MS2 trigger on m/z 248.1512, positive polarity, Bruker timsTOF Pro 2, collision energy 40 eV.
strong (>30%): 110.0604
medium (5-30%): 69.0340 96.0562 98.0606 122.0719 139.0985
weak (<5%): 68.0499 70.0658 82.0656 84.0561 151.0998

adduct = [M+H]+
candidate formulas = C9H18FN5O2 (-2.1 ppm), C12H17N5O (+2.5 ppm), C12H25NS2 (+4.4 ppm), C7H17F4N5 (+7.7 ppm), C11H21NO5 (+7.9 ppm); 7 CHNOPSFCl formulas within 10 ppm
formula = C12H17N5O
precursor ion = C12H18N5O+
fragments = 122.0719 C6H8N3+; 110.0604 C6H8NO+; 98.0606 C5H8NO+
groups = secondary amine
smiles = Cc1nc(CNC2CCc3ncnn3C2)oc1C
